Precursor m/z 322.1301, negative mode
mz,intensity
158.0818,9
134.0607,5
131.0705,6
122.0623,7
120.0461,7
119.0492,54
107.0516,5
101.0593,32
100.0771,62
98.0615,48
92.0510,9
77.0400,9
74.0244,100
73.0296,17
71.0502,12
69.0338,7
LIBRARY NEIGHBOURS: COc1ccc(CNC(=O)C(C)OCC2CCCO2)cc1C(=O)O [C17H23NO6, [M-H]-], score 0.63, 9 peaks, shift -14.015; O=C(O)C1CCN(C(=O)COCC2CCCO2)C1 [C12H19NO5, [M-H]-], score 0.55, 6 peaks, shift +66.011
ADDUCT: [M-H]-
CANDIDATE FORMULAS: C16H21NO6 (+1.5 ppm), C13H22FNO7 (-2.0 ppm), C10H22N5O5P (+4.7 ppm), C12H20F3N5S (-5.5 ppm), C11H21F4NO5 (+5.5 ppm); 35 CHNOPSFCl formulas within 10 ppm
FORMULA: C16H21NO6
FRAGMENTS: 119.0492 C8H7O-; 101.0593 C5H9O2-; 100.0771 C5H10NO-; 98.0615 C5H8NO-; 74.0244 C2H4NO2-
SMILES: COc1ccc(CNC(=O)COCC2CCCO2)cc1C(=O)O
NAME: 2-methoxy-5-({2-[(oxolan-2-yl)methoxy]acetamido}methyl)benzoic acid
INSTRUMENT: Bruker timsTOF Pro 2
COLLISION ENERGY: 60 eV
CCS: 174.2
